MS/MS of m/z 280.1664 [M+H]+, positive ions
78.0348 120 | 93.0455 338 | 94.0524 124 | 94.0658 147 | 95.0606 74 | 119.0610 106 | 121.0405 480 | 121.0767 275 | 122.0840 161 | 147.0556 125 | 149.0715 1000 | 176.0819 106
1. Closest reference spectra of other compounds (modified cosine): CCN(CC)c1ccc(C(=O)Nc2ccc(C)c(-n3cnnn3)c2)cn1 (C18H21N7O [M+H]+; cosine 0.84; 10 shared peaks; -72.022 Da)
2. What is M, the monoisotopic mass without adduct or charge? 279.1583
3. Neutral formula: C14H21N3O3
4. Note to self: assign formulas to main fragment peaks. 149.0715 C8H9N2O+; 121.0405 C6H5N2O+; 93.0455 C5H5N2+
5. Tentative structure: CCN(CC)c1ccc(C(=O)NC(C)C(=O)OC)cn1
6. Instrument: Bruker timsTOF Pro 2
7. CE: 60 eV
8. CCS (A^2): 171.3
